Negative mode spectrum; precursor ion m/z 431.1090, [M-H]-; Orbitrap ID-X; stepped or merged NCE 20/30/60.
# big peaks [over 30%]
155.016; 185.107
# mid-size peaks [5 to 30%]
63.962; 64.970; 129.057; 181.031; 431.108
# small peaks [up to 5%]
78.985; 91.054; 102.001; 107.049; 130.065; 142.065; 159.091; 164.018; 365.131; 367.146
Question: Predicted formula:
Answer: C21H24N2O4S2
Question: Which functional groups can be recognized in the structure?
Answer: secondary amine, benzene ring, indole
Question: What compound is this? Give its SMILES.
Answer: Cc1ccc(S(=O)(=O)C2CS(=O)(=O)CC2NCCc2c[nH]c3ccccc23)cc1
